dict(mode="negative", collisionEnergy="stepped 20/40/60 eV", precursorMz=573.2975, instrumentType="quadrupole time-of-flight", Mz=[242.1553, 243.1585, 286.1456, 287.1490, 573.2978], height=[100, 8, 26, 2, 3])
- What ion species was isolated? [2M-H]-
- Which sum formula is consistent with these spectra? C17H21NO3
- How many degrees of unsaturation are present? 8
- Groups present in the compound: carboxylic acid; amide; benzene ring
- Identify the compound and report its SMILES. C=C1CCC(CNC(=O)c2cccc(CC(=O)O)c2)CC1
